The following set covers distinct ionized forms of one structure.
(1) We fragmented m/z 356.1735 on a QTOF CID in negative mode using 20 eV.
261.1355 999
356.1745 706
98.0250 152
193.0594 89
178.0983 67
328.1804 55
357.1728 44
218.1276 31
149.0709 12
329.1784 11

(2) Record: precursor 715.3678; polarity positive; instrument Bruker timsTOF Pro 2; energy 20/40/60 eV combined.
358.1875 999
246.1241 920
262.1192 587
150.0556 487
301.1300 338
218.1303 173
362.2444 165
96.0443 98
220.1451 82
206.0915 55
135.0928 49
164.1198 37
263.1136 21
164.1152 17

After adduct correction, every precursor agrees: 357.1808 from 356.1735 as [M-H]-, 357.1803 from 715.3678 as [2M+H]+.
FORMULA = C18H23N5O3
FRAGMENTS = from the [M-H]- precursor, 328.1804 C17H22N5O2-; 261.1355 C13H17N4O2-; 178.0983 C9H12N3O-; 98.0250 C4H4NO2-
SMILES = Cc1ocnc1CNC(=O)C1CC(=O)N(C2CC2)C1c1cnn(C)c1C
